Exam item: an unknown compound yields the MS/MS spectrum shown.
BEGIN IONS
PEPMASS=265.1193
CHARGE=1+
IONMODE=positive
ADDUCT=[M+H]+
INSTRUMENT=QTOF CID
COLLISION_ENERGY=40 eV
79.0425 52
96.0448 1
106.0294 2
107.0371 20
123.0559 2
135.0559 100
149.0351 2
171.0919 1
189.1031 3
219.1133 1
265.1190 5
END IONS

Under [M+H]+, neutral M equals 265.1193 - 1.0073 = 264.1120 Da.
Candidates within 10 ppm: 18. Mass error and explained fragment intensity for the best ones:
C13H16N2O4 +3.8 ppm, 71%
C11H13FN6O -5.5 ppm, 70%
C7H17N6O3P +7.8 ppm, 43%
Formula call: C13H16N2O4 | +3.8 ppm | RDBE 7
Assign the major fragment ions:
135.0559 C7H7N2O+, loss of C6H10O3
107.0371 C6H5NO+, loss of C7H12NO3
79.0425 C5H5N+, loss of C8H12NO4
Hit: 4-{[(pyridin-4-yl)formamido]methyl}oxane-4-carboxylic acid, C13H16N2O4, O=C(NCC1(C(=O)O)CCOCC1)c1ccncc1
